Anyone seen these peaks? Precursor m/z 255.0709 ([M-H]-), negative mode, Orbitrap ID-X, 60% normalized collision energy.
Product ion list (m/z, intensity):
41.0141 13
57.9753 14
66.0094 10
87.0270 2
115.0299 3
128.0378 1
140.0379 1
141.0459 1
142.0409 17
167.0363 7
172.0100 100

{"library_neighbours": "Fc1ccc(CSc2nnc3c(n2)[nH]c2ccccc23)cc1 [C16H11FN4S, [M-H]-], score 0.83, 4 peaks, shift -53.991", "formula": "C13H12N4S", "smiles": "c12nc(SCC(=C)C)nnc1c1ccccc1[nH]2", "name": "Rbin-1"}
